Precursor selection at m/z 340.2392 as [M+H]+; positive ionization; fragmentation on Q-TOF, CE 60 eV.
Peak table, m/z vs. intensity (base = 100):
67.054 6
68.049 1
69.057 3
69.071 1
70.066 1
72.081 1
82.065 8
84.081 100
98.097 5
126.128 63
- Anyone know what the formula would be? C21H29N3O
- Which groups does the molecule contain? amide; tertiary amine; benzene ring; piperidine
- Structure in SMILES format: CC(C)N1CCC(N(C)CC(=O)Nc2cccc3ccccc23)CC1
